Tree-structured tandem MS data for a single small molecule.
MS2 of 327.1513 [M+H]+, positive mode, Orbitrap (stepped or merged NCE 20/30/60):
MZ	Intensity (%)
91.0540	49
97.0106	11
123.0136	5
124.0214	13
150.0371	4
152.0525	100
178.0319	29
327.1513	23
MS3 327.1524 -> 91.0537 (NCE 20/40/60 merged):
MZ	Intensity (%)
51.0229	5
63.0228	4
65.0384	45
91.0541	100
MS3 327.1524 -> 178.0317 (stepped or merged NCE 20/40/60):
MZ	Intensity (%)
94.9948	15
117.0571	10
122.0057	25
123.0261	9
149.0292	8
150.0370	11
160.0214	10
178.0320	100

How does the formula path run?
C19H23N2OS+ -(C12H16N2OS)-> C7H7+
C19H23N2OS+ -(C10H15N)-> C9H8NOS+
Formula	C19H22N2OS
Smiles	CCn1c(C(=O)NC(C)CCc2ccccc2)cc2sccc21
Name	4-ETHYL-N-(4-PHENYLBUTAN-2-YL)-4H-THIENO[3,2-B]PYRROLE-5-CARBOXAMIDE
